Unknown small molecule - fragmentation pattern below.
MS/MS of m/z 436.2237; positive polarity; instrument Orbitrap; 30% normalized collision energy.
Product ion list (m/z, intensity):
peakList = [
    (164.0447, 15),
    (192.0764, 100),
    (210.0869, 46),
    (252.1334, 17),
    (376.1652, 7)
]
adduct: [M+H]+
neutral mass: 435.2158
precursor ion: C25H30N3O4+
fragments: 376.1652 C22H22N3O3+; 252.1334 C12H18N3O3+; 210.0869 C9H12N3O3+; 192.0764 C9H10N3O2+; 164.0447 C7H6N3O2+
formula: C25H29N3O4
rdbe: 13
groups: lactam; urea; benzene ring
smiles: C1(c2ccc(OCc3ccccc3)cc2)NC(=O)NC2=C1C(=O)N(CCCOC(C)C)C2
name: 4-(4-(benzyloxy)phenyl)-6-(3-isopropoxypropyl)-3,4,6,7-tetrahydro-1H-pyrrolo(3,4-d)pyrimidine-2,5-dione
